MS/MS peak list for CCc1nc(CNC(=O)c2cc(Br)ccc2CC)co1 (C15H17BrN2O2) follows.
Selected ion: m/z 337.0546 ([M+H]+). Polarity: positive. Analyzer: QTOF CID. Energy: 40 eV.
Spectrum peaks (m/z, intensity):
78.0468 : 4 / 82.0658 : 5 [C5H8N+] / 103.0546 : 8 [C8H7+] / 104.0624 : 50 [C8H8+]
131.0492 : 9 [C9H7O+] / 132.0572 : 94 [C9H8O+] / 168.9648 : 30 [C7H6Br+] / 182.9808 : 7 [C8H8Br+]
192.9650 : 24 [C9H6Br+] / 210.9755 : 100 [C9H8BrO+]
